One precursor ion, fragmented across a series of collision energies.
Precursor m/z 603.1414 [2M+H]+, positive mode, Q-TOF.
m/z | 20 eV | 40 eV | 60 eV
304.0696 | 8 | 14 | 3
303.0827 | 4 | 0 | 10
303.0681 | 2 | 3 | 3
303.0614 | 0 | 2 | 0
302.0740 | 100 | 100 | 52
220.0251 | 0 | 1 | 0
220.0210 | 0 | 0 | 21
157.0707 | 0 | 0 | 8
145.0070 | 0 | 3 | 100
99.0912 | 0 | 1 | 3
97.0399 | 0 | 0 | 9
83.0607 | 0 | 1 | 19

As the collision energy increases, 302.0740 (C10H16N5O2S2+) gives way to 145.0070 (C4H5N2O2S+) as the dominant ion.
1. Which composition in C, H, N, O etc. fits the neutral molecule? C10H15N5O2S2
2. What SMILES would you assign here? Cn1cc(S(=O)(=O)Nc2nnc(C(C)(C)C)s2)cn1
